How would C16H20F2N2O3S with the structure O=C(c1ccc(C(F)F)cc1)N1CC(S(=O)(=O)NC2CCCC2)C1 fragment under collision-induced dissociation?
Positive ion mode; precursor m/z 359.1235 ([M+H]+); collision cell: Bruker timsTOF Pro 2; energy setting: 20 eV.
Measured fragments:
[98.097,5]
[124.113,35]
[126.128,6]
[155.031,83] (C8H5F2O+)
[210.073,4] (C11H10F2NO+)
[291.062,33] (C11H13F2N2O3S+)
[295.162,5]
[359.124,100] (C16H21F2N2O3S+)
